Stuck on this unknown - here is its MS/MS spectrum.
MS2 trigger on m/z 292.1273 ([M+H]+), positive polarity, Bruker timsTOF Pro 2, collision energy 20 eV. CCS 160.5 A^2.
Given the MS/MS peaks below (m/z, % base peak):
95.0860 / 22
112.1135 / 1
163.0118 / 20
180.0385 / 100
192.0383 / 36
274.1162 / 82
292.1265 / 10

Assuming [M+H]+, subtracting the adduct gives 292.1273 - 1.0073 = 291.1200 Da for the neutral.
Accurate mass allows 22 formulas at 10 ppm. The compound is C12H16F3N3O2 (+1.9 ppm, 5 rings plus double bonds).
Formulas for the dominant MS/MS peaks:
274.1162 C12H15F3N3O+, loss of water (H2O)
192.0383 C6H5F3N3O+, loss of C6H12O
180.0385 C5H5F3N3O+, loss of C7H12O
163.0118 C5H2F3N2O+, loss of C7H15NO
95.0860 C7H11+, loss of C5H6F3N3O2
Pretty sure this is O=C(NCC1CCCCC1O)c1nc[nH]c1C(F)(F)F - formula checks out as C12H16F3N3O2.
